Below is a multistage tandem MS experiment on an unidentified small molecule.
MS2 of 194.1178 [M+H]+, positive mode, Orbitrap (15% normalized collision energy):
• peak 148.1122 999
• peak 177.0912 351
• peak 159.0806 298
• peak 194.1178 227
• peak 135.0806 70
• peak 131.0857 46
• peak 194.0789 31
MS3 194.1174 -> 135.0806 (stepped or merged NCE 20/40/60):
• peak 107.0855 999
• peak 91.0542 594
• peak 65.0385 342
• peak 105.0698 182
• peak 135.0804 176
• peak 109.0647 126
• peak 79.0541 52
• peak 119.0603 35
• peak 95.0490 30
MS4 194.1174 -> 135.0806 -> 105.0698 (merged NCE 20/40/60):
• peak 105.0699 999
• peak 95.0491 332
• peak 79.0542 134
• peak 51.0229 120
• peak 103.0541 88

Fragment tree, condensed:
C11H16NO2+ -(C2H5NO)-> C9H11O+ -(CH2O)-> C8H9+
1. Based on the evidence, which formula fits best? C11H15NO2
2. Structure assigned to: 2-amino-3-(3,4-dimethylphenyl)propanoic acid
3. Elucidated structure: Cc1ccc(CC(N)C(=O)O)cc1C
